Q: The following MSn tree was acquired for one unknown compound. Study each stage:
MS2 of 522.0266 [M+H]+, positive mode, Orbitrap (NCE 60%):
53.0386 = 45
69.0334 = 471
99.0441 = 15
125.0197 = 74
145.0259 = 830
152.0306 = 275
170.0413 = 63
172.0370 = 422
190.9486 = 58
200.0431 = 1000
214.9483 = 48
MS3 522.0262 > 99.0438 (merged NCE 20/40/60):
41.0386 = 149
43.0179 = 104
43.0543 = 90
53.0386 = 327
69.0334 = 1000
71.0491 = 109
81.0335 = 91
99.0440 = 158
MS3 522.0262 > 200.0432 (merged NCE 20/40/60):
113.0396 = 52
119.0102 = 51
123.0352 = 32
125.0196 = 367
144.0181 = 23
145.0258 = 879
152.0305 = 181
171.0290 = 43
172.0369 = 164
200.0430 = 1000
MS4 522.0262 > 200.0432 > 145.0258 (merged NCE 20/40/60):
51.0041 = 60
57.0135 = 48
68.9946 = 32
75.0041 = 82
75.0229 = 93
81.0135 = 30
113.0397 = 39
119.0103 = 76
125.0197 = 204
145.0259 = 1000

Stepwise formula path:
C20H17Cl2F3N3O4S+ -(C15H10Cl2F3N3O2S)-> C5H7O2+
Q: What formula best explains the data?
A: C20H16Cl2F3N3O4S
Q: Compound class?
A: Triazoles
Q: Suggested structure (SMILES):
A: OCC1OC(Sc2ccc(Cl)c(Cl)c2)C(O)C(n2cc(-c3cc(F)c(F)c(F)c3)nn2)C1O
